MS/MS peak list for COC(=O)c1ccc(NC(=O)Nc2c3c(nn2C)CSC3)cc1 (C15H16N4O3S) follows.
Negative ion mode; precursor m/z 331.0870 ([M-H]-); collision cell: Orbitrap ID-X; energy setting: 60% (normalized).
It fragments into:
91.0421 (34),
135.0318 (100),
150.0553 (75),
154.0437 (8)
